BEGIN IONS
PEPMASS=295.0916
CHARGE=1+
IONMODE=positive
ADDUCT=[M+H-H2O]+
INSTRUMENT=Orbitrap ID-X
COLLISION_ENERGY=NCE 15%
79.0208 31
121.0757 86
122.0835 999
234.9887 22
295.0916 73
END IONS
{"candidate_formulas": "C14H17FN2O3S (+1.6 ppm), C11H18F2N2O4S (-2.1 ppm), C9H12F4N6O2 (-2.9 ppm), C10H16N8S2 (+3.1 ppm), C15H10F2N6 (+4.4 ppm); 28 CHNOPSFCl formulas within 5 ppm", "formula": "C14H17FN2O3S", "fragments": "122.0835 C7H10N2+; 121.0757 C7H9N2+", "rdbe": "7", "smiles": "Cc1cc(F)ccc1S(=O)(=O)NCC(O)c1cccn1C"}
